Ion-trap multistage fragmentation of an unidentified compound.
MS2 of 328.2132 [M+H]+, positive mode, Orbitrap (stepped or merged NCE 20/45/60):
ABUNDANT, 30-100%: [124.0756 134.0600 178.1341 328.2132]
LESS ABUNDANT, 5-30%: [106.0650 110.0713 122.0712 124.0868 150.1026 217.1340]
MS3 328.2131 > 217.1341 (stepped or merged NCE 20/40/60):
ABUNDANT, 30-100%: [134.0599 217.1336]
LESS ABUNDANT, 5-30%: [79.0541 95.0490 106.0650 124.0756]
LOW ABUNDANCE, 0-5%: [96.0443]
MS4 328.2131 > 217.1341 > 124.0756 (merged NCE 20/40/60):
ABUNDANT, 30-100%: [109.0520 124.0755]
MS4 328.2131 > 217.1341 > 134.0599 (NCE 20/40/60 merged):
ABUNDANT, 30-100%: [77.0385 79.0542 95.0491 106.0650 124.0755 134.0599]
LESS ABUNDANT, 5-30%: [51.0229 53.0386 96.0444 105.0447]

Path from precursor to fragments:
C18H26N5O+ -(C5H9N3)-> C13H17N2O+ -(C5H9N)-> C8H8NO+
Formula	C18H25N5O
Smiles	CCc1cncc(C(=O)NC2CCCN(c3cc(C)nn3C)C2)c1
